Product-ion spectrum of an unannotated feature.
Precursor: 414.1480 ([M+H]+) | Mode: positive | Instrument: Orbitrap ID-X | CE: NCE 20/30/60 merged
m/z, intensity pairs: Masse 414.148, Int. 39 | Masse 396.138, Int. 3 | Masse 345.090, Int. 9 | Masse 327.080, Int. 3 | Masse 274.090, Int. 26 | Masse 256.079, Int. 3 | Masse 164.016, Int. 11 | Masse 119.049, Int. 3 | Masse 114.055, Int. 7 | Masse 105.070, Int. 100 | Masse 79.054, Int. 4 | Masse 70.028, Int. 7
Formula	C21H23N3O4S
Smiles	Cc1cccc(CN2N=C(C(=O)N3CCOCC3)S(=O)(=O)c3ccc(C)cc32)c1
